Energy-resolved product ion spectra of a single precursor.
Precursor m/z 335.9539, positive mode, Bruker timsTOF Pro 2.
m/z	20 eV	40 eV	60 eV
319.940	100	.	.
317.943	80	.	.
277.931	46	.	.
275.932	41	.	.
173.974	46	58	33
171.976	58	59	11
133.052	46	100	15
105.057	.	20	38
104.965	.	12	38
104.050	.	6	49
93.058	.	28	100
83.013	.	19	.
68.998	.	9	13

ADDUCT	[M+H]+
FRAGMENTS	317.943 C10H9BrNO4S+, 275.932 C8H7BrNO3S+, 171.976 C6H7BrN+, 133.052 C8H7NO+, 105.057 C7H7N+, 104.965 C2HO3S+, 104.050 C7H6N+, 93.058 C6H7N+
FORMULA	C10H10BrNO5S
SMILES	O=C(O)CS(=O)(=O)CC(=O)Nc1ccc(Br)cc1
NAME	2-{[(4-bromophenyl)carbamoyl]methanesulfonyl}acetic acid
